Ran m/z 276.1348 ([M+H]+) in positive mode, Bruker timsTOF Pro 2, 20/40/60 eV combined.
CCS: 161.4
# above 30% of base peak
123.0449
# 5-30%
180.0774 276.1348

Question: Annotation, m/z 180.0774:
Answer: C8H10N3O2+
Question: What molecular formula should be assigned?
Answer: C14H17N3O3
Question: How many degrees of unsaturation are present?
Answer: 8
Question: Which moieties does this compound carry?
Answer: amide, pyrrolidine, furan
Question: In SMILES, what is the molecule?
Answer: Cc1noc(C2CCN(C(=O)c3oc(C)cc3C)C2)n1
